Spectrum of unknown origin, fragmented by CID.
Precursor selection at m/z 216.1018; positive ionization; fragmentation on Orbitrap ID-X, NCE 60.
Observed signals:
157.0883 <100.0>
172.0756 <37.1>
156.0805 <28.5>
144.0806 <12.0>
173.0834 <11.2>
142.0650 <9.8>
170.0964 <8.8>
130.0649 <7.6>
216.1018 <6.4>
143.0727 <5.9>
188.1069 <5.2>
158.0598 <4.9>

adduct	[M+H]+
formula	C13H13NO2
groups	carboxylic acid; benzene ring; pyridine
smiles	c1(C(=O)O)c(CC)c(C)nc2ccccc12
